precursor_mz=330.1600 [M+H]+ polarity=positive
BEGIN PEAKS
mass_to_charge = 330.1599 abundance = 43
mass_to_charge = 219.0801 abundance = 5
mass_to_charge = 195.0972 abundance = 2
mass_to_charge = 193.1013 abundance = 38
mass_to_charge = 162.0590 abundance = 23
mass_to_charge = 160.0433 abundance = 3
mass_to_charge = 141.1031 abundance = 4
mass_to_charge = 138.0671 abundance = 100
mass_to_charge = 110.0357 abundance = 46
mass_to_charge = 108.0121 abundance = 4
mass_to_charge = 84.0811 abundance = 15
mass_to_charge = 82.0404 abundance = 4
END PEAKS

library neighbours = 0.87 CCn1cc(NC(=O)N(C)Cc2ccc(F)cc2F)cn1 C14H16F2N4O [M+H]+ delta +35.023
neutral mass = 329.1522
formula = C13H23N5O3S
fragments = 219.0801 C8H15N2O3S+, 193.1013 C7H17N2O2S+, 162.0590 C6H12NO2S+, 141.1031 C7H13N2O+, 138.0671 C6H8N3O+, 110.0357 C4H4N3O+, 108.0121 C2H6NO2S+, 84.0811 C5H10N+
groups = sulfonamide, urea, piperidine, pyrazole
smiles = CCn1cc(NC(=O)N(C)C2CCN(S(C)(=O)=O)CC2)cn1
instrument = Bruker timsTOF Pro 2
collision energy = stepped 20/40/60 eV
ccs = 175.6
